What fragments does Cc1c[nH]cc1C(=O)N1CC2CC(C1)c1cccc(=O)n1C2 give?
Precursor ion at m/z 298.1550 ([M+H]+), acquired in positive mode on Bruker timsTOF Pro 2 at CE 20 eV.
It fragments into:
108.0449 <49> = C6H6NO+
191.1185 <69> = C11H15N2O+
217.0977 <11> = C12H13N2O2+
298.1555 <100> = C17H20N3O2+
CCS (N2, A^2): 163.4
